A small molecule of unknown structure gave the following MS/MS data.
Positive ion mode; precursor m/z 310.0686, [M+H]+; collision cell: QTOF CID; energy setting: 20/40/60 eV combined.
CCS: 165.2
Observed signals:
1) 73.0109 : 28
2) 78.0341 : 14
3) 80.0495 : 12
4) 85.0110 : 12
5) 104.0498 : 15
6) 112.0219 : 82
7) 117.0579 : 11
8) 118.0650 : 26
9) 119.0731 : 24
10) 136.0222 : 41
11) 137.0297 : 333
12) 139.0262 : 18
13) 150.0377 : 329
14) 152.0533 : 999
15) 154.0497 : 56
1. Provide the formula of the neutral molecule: C13H15N3O2S2
2. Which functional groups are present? sulfonamide, pyridine, thiazole
3. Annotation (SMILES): Cc1cnc(C(NS(=O)(=O)c2cccnc2)C2CC2)s1
